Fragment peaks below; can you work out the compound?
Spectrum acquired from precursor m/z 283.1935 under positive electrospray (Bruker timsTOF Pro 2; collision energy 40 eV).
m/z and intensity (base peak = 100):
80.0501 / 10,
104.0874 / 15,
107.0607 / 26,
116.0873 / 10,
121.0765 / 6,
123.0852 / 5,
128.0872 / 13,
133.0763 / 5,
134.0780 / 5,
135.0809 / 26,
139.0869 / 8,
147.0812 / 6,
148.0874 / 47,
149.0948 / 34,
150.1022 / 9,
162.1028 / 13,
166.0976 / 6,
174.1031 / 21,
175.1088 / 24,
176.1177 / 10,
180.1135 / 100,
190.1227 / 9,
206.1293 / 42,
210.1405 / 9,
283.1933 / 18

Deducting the [M+H]+ adduct from the precursor gives 283.1935 - 1.0073 = 282.1862 Da.
Within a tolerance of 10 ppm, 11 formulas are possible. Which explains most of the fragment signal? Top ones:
C16H27ClN2 -0.2 ppm, 18%
C14H23FN4O +2.2 ppm, 88%
C14H26N4S -5.6 ppm, 35%
C17H22N4 +6.3 ppm, 41%
C7H20F2N10 +7.7 ppm, 42%
Going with C14H23FN4O here - most fragments fit it, +2.2 ppm off, RDBE 5.
Fragment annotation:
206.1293 C11H16N3O+, loss of C3H8FN
180.1135 C9H14N3O+, loss of C5H10FN
174.1031 C10H12N3+, loss of C4H12FNO
148.0874 C8H10N3+, loss of C6H14FNO
107.0607 C6H7N2+, loss of C8H17FN2O
Fragment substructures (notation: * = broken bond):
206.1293 *CCN(CC*)c1cc(C)nc(COC)n1
107.0607 *Cc1nc(*)cc(C)n1
Identified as COCc1nc(C)cc(N2CCN(CCCF)CC2)n1 (molecular formula C14H23FN4O).
